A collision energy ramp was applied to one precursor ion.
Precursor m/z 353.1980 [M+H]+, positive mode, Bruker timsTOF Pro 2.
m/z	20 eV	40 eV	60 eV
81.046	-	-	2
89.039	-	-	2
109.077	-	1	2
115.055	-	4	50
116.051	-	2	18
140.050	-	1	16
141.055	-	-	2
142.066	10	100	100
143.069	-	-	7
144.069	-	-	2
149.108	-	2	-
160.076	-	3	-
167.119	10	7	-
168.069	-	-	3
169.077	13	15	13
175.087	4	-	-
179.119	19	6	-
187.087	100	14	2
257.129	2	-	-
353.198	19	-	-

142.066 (C10H8N+) becomes the base peak at high energy, while 187.087 (C11H11N2O+) holds that role at low energy.
Fragments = 187.087 C11H11N2O+, 179.119 C10H15N2O+, 169.077 C11H9N2+, 142.066 C10H8N+, 140.050 C10H6N+, 116.051 C8H6N+
Formula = C20H24N4O2
Smiles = CCn1cc(C2OCCC2CNc2nc3ccccc3cc2CO)cn1
